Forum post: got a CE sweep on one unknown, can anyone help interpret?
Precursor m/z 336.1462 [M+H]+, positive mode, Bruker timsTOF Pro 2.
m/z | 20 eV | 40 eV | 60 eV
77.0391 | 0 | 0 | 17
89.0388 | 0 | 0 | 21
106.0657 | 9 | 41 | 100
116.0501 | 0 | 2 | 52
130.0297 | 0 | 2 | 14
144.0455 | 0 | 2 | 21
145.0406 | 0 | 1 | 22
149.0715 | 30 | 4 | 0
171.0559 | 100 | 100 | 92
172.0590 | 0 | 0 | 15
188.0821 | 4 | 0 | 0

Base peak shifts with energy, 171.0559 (C10H7N2O+) first, then 106.0657 (C7H8N+) at the top of the ramp.
{"fragments": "171.0559 C10H7N2O+; 149.0715 C8H9N2O+; 145.0406 C8H5N2O+; 130.0297 C8H4NO+; 116.0501 C8H6N+; 106.0657 C7H8N+; 89.0388 C7H5+; 77.0391 C6H5+", "formula": "C18H17N5O2", "smiles": "NC(=O)Nc1ccc(CNC(=O)c2ccccc2-n2cccn2)cc1"}
